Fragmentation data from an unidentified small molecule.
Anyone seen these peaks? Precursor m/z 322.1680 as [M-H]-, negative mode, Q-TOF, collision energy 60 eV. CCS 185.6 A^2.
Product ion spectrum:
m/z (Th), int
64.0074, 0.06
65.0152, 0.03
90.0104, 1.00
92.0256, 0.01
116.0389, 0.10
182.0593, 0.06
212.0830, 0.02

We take [M-H]-, so the intact neutral weighs 322.1680 + 1.0073 = 323.1753 Da.
For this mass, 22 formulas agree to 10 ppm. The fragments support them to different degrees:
C15H22FN5O2 -1.5 ppm, 94%
C18H21N5O +2.1 ppm, 100%
C16H26N3O2P -3.1 ppm, 94%
C17H26ClN3O -3.6 ppm, 94%
On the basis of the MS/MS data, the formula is C18H21N5O (+2.1 ppm; 11 rings and double bonds).
Assign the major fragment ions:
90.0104 C4N3-, loss of C14H20N2O
64.0074 C3N2-, loss of C15H20N3O
Likely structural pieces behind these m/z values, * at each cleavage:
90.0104 *c1c(C#N)cnn1*
The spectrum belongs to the C18H21N5O compound CC(C)C1CCCN1C(=O)c1ccc(-n2ncc(C#N)c2N)cc1.
